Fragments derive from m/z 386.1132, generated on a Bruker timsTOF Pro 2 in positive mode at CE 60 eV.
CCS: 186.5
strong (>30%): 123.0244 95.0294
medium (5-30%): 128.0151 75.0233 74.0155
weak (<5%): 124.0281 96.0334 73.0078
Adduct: [M+H]+
Precursor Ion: C17H16F4N3O3+
Fragments: 123.0244 C7H4FO+, 95.0294 C6H4F+, 75.0233 C6H3+
Formula: C17H15F4N3O3
Groups: amide, benzene ring, piperazine, trifluoromethyl, aryl fluoride
Smiles: Cc1noc(C(F)(F)F)c1C(=O)N1CCN(C(=O)c2ccc(F)cc2)CC1
